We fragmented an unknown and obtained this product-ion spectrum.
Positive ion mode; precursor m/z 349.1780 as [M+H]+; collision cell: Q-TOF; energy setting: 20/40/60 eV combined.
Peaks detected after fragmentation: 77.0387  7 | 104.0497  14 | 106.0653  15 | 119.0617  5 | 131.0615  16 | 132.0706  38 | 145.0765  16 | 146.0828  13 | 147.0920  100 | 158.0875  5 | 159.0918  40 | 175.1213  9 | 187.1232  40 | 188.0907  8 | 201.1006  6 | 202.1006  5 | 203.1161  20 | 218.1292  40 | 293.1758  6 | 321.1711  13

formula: C19H20N6O
rdbe: 13
groups: amide; aniline nitrogen; benzene ring
smiles: CC(C(=O)N1CCN(C)c2ccccc21)n1nnc(-c2ccccc2)n1
